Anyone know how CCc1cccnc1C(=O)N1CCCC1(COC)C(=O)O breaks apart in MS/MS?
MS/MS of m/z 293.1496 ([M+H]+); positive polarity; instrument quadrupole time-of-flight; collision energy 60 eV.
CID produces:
- 77.0394:22 [C6H5+]
- 78.0348:33 [C5H4N+]
- 79.0552:10 [C6H7+]
- 80.0501:5 [C5H6N+]
- 82.0658:8 [C5H8N+]
- 106.0660:100 [C7H8N+]
- 114.0925:4 [C6H12NO+]
CCS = 160.3
